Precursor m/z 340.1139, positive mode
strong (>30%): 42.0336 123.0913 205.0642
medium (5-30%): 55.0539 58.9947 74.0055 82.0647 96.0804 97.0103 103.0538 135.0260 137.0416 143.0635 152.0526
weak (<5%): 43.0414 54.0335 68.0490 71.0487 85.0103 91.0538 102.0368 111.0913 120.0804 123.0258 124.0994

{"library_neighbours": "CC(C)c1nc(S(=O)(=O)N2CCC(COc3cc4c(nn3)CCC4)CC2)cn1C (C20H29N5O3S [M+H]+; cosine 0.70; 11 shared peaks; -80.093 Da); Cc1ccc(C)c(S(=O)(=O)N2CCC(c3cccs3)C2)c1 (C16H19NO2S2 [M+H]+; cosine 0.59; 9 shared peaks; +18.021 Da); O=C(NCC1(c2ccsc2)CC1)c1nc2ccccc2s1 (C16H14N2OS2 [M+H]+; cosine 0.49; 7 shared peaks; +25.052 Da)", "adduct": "[M+H]+", "candidate_formulas": "C23H14FNO (+2.0 ppm), C15H21N3O2S2 (-2.6 ppm), C23H17NS (-4.6 ppm); 35 CHNOPSFCl formulas within 5 ppm", "formula": "C15H21N3O2S2", "rdbe": "7", "smiles": "CC(C)c1nc(S(=O)(=O)N2CCC(c3ccsc3)C2)cn1C", "instrument": "Orbitrap ID-X", "collision_energy": "NCE 60%"}
